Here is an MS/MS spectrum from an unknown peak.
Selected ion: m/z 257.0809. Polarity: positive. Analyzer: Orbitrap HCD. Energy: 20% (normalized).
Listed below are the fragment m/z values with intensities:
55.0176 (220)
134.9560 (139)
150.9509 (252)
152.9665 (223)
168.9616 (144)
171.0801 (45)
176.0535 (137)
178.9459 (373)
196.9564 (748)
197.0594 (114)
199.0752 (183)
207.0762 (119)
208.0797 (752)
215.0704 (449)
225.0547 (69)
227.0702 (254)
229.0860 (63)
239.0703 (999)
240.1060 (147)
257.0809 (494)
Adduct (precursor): [M+H-H2O]+
Write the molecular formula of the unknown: C15H14O5
Exam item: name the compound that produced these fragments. Methysticin
Report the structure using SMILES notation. COC1=CC(=O)OC(C=Cc2ccc3c(c2)OCO3)C1
